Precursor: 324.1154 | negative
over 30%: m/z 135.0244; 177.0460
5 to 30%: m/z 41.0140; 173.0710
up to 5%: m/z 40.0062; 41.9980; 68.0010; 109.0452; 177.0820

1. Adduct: [M-H]-
2. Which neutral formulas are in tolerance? C18H16FN3O2 (+0.1 ppm), C11H24N3O4PS (+0.5 ppm), C10H23N5O3S2 (-4.8 ppm); 24 CHNOPSFCl formulas within 5 ppm
3. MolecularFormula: C18H16FN3O2
4. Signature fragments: 41.9980 = cyanate
5. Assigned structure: n1nc(-c2cc(C)ccc2C)oc1NC(=O)Cc1ccc(F)cc1
6. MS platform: Orbitrap ID-X
7. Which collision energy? NCE 60
